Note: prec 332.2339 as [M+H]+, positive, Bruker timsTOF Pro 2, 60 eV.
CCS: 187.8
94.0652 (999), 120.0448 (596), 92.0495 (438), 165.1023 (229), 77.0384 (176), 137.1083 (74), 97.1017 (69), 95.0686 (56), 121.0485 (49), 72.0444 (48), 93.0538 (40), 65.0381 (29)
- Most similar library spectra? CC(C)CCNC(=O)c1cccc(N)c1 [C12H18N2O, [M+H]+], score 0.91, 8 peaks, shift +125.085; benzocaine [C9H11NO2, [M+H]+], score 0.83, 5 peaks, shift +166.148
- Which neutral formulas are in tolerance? C19H29N3O2 (+2.0 ppm), C9H27F2N9O2 (+3.2 ppm), C18H34ClNO2 (-3.6 ppm), C12H26FN9O (+6.6 ppm), C14H27F2N7 (-9.0 ppm); 13 CHNOPSFCl formulas within 10 ppm
- Molecular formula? C19H29N3O2
- Main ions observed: 165.1023 C9H13N2O+, 137.1083 C8H13N2+, 120.0448 C7H6NO+, 97.1017 C7H13+, 94.0652 C6H8N+, 92.0495 C6H6N+, 77.0384 C6H5+, 72.0444 C3H6NO+
- What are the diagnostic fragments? 77.0384 = phenyl
- Report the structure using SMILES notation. CCNC(=O)c1cccc(NC(=O)CN(C)C2CCC(C)CC2)c1
